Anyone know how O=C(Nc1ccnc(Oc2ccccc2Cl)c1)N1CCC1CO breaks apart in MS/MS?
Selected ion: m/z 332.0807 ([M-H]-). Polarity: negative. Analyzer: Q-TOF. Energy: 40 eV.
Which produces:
dominant: 126.995 [C6H4ClO-] 152.027 177.023 178.005 219.033 [C11H8ClN2O-] | intermediate: 86.061 [C4H8NO-] 92.015 [C5H2NO-] 126.011 132.043 245.011 [C12H6ClN2O2-] | minor: 175.010 176.029 [C10H7ClN-]
